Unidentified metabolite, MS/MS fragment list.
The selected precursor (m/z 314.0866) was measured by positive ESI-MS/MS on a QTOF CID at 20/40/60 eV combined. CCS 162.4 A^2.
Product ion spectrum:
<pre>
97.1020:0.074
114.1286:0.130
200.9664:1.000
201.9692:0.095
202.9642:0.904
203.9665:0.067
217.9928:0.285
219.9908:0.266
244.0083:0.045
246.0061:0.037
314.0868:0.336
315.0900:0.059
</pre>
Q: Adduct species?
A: [M+H-H2O]+
Q: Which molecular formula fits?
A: C13H22BrN3O2
Q: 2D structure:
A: CCc1n[nH]c(C(=O)NC(C(C)C)C(C)(C)O)c1Br
Q: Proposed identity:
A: 4-bromo-3-ethyl-N-[(3S)-2-hydroxy-2,4-dimethylpentan-3-yl]-1H-pyrazole-5-carboxamide
